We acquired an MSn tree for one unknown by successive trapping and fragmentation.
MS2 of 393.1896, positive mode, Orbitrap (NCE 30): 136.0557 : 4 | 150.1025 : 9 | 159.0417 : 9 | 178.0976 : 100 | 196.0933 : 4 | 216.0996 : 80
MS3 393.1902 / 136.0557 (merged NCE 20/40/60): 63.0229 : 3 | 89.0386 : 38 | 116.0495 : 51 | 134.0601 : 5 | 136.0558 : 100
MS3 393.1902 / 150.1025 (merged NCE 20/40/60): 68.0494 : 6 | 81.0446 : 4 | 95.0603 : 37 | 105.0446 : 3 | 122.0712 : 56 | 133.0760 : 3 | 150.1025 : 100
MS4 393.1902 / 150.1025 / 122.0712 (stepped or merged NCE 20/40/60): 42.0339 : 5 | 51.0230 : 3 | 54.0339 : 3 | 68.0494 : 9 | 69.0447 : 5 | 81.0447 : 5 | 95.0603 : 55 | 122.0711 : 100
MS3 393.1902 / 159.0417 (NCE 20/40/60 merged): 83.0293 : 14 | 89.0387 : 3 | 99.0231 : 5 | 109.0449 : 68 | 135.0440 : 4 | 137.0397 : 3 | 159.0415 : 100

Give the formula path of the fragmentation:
C20H24F3N4O+, minus C12H12F3NO gives C8H12N3+, minus C2H4 gives C6H8N3+
C20H24F3N4O+, minus C12H18N4O gives C8H6F3+
Question: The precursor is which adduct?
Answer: [M+H]+
Question: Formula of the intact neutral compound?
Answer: C20H23F3N4O
Question: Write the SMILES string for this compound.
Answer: NCC1CCCn2ncc(C(=O)N(Cc3ccccc3C(F)(F)F)C3CC3)c21
